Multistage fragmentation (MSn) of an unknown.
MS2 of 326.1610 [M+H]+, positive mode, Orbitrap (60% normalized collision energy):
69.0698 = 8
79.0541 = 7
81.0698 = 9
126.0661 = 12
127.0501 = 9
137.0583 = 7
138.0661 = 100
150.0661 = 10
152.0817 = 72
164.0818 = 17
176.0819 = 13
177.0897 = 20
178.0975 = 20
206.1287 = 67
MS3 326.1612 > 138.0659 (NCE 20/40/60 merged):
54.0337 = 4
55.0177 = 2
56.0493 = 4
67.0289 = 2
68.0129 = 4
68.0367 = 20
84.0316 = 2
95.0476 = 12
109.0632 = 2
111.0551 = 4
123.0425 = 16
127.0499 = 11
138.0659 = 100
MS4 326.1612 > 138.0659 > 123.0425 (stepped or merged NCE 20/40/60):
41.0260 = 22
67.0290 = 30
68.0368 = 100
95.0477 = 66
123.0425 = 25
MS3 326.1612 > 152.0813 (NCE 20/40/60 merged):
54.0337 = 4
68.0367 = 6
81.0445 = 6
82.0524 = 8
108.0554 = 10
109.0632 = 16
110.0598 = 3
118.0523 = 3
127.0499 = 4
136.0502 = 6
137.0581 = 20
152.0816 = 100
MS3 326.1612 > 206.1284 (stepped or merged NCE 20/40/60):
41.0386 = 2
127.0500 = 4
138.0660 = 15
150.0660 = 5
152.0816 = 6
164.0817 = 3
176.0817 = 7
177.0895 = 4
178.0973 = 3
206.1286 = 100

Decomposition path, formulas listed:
C17H20N5O2+ -(C11H12N2O)-> C6H8N3O+ -(CH3)-> C5H5N3O+
C17H20N5O2+ -(C10H10N2O)-> C7H10N3O+
C17H20N5O2+ -(C6H4N2O)-> C11H16N3O+
Q: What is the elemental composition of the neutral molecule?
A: C17H19N5O2
Q: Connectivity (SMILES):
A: COc1cnc(N2CCC(COc3cc(C#N)ccn3)CC2)nc1
Q: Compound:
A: 2-{[1-(5-methoxypyrimidin-2-yl)piperidin-4-yl]methoxy}pyridine-4-carbonitrile
